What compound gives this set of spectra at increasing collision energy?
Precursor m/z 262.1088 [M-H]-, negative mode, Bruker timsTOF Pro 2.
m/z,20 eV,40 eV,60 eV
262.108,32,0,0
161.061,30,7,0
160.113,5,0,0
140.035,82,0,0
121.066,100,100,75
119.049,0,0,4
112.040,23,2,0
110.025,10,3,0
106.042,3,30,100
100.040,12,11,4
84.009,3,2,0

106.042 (C7H6O-) becomes the base peak at high energy, while 121.066 (C8H9O-) holds that role at low energy.
Question: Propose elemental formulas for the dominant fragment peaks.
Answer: 161.061 C10H9O2-; 140.035 C6H6NO3-; 121.066 C8H9O-; 112.040 C5H6NO2-; 106.042 C7H6O-; 100.040 C4H6NO2-
Question: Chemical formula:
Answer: C14H17NO4
Question: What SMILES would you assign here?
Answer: CCc1ccccc1OCC(=O)NC1(C(=O)O)CC1
